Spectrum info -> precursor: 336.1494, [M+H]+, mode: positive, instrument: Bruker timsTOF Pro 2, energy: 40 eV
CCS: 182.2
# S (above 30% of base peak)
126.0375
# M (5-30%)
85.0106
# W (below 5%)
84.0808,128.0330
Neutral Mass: 335.1416
Candidate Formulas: C10H24F3N5S2 (-1.2 ppm), C15H21N5O2S (+1.6 ppm), C14H23ClF5N (-5.4 ppm), C13H20F3N5S (+8.9 ppm); 47 CHNOPSFCl formulas within 10 ppm
Formula: C15H21N5O2S
Fragments: 126.0375 C6H8NS+; 84.0808 C5H10N+
Name: methyl 1-{1-[(2,4-dimethyl-1,3-thiazol-5-yl)methyl]piperidin-4-yl}-1H-1,2,3-triazole-4-carboxylate
Smiles: COC(=O)c1cn(C2CCN(Cc3sc(C)nc3C)CC2)nn1
